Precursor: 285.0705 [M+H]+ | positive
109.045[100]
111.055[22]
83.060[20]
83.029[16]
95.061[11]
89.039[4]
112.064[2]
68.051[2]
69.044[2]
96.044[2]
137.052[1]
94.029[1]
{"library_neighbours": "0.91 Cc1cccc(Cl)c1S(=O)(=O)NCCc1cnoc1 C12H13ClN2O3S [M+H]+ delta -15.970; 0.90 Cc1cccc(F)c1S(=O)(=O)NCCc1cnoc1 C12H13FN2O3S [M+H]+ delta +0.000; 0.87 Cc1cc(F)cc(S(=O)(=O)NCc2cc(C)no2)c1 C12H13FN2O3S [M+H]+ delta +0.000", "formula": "C12H13FN2O3S", "fragments": "111.055 C5H7N2O+; 109.045 C7H6F+; 95.061 C5H7N2+; 89.039 C7H5+; 83.060 C4H7N2+", "smiles": "Cc1cc(F)cc(S(=O)(=O)NCCc2cnoc2)c1", "instrument": "Bruker timsTOF Pro 2", "collision_energy": "40 eV", "ccs": "165.4"}
